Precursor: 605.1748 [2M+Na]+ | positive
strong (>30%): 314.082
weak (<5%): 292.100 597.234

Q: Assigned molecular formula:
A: C15H17NO3S
Q: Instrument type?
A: Bruker timsTOF Pro 2
Q: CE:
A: 20 eV
Q: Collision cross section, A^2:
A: 224.1
